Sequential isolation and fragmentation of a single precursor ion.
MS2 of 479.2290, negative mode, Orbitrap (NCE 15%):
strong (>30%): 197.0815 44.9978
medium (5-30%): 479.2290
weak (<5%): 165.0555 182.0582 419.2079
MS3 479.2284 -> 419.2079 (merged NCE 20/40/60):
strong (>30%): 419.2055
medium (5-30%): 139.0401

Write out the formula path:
C25H35O9- -(C2H4O2)-> C23H31O7-
- The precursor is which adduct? [M+HCOO]-
- Top-ranked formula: C24H34O7
- Natural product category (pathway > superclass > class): Polyketides / Linear polyketides / Open-chain polyketides
- Which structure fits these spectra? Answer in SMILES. COc1c(C)c(C(C)(O)C(O)C(C)=CC(C)=CC2(C)OC(C)C3(C)OC23)oc(=O)c1C
- What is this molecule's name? Verrucosidinol
